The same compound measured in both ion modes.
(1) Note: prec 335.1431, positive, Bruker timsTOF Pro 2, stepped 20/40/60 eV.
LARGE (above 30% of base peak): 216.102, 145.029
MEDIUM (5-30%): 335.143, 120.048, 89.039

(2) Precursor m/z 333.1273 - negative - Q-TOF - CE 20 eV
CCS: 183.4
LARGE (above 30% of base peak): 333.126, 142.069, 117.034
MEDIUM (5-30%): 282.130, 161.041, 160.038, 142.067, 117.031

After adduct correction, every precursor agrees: 334.1358 from 335.1431 as [M+H]+; 334.1346 from 333.1273 as [M-H]-.
Q: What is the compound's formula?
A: C17H22N2O3S
Q: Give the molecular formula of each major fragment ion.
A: from the [M-H]- precursor, 142.069 C7H12NS-, 117.034 C8H5O-
Q: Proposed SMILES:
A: CC(C)(CNC(=O)c1cc2ccccc2o1)N1CCS(=O)CC1
